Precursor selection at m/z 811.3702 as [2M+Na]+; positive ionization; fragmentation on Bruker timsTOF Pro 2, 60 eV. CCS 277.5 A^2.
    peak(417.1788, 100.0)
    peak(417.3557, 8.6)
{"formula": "C23H26N2O4", "fragments": "417.1788 C23H26N2NaO4+"}
